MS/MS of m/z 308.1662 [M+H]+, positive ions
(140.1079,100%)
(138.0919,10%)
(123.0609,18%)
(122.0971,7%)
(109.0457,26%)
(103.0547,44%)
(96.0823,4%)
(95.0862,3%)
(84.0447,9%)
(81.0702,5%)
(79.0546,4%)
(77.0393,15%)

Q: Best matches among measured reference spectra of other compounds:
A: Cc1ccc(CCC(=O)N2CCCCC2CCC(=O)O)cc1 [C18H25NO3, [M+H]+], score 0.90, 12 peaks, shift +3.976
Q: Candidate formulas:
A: C17H22FNO3 (+1.8 ppm), C15H24F3NS (+2.5 ppm), C20H21NO2 (+5.5 ppm), C12H22F5NO2 (+6.0 ppm), C15H21F4NO (+9.8 ppm); 22 CHNOPSFCl formulas within 10 ppm
Q: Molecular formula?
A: C17H22FNO3
Q: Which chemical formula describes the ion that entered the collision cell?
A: C17H23FNO3+
Q: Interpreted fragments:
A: 140.1079 C8H14NO+; 123.0609 C8H8F+; 109.0457 C7H6F+; 103.0547 C8H7+; 96.0823 C6H10N+; 84.0447 C4H6NO+; 81.0702 C6H9+; 79.0546 C6H7+
Q: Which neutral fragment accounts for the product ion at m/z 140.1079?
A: C9H9FO2
Q: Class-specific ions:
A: 109.0457 = fluorobenzyl
Q: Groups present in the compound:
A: carboxylic acid; amide; benzene ring; piperidine; aryl fluoride
Q: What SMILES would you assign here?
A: O=C(O)CCC1CCCCN1C(=O)CCc1ccccc1F
Q: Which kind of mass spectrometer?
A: Bruker timsTOF Pro 2
Q: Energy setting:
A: 60 eV
Q: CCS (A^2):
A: 166.3
